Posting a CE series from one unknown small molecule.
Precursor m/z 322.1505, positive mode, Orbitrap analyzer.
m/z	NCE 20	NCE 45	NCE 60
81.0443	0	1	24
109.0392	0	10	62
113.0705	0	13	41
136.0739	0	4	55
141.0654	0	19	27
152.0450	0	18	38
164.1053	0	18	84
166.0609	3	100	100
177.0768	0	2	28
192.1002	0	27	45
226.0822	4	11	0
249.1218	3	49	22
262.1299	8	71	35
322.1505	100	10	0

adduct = [M+H]+
formula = C14H19N5O4
smiles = COC(=O)Cn1c(N2CCCC2)nc2c1c(=O)n(C)c(=O)n2C
